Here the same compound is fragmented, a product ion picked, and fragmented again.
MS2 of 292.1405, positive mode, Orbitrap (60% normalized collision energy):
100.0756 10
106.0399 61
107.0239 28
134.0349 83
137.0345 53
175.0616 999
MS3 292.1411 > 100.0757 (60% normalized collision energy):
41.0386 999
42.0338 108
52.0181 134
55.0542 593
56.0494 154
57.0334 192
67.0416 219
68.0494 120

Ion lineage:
C13H18N5O3+ -(C8H8N4O2)-> C5H10NO+
Question: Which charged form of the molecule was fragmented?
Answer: [M+H]+
Question: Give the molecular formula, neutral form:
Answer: C13H17N5O3
Question: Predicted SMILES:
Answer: Cc1nc2ccc(NC(=O)N3CC(O)CC3CO)cn2n1
